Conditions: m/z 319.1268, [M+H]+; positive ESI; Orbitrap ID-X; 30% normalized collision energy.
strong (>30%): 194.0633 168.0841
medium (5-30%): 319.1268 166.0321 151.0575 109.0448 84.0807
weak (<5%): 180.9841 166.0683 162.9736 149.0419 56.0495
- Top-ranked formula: C17H19FN2OS
- Suggested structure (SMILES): C1CN(C(=O)NCc2ccc(F)cc2)CCC1c1cccs1
